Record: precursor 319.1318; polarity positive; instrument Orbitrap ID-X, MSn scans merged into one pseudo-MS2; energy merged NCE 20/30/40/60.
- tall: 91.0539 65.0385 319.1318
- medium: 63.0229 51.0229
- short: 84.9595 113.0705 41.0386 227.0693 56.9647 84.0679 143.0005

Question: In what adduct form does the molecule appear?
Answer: [M+H]+
Question: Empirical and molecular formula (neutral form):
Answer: C16H19ClN4O
Question: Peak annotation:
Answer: 91.0539 C7H7+, 65.0385 C5H5+, 51.0229 C4H3+
Question: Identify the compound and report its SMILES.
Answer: Cn1ncc(Cl)c1C(=O)N1CCN(Cc2ccccc2)CC1
